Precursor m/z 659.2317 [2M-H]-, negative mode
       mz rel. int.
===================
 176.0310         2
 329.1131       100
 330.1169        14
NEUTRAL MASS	330.1191
FORMULA	C15H17F3N2O3
INSTRUMENT	Bruker timsTOF Pro 2
COLLISION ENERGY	20 eV
CCS	243.8
